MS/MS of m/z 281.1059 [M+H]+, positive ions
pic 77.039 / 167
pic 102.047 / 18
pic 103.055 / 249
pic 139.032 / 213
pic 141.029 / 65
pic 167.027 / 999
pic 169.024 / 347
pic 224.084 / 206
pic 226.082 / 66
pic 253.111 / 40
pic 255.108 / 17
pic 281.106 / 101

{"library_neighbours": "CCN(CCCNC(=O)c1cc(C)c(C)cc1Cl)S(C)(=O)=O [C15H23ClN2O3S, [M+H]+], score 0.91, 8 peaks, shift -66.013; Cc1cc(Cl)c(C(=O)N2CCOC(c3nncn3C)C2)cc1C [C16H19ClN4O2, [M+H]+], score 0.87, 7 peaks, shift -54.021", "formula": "C14H17ClN2O2", "groups": "amide, lactam, benzene ring, piperazine, aryl chloride", "smiles": "N1(C(=O)c2cc(C)c(C)cc2Cl)CC(=O)NC(C)C1", "instrument": "Bruker timsTOF Pro 2", "collision_energy": "stepped 20/40/60 eV", "ccs": "164.3"}
